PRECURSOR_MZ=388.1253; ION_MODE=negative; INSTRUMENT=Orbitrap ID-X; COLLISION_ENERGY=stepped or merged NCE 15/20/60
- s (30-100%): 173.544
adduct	[M+Cl]-
formula	C17H21F2N3O3
